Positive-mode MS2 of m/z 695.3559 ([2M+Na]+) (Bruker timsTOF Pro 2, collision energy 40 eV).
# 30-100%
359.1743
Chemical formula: C21H24N2O2. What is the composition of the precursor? C42H48N4NaO4+.
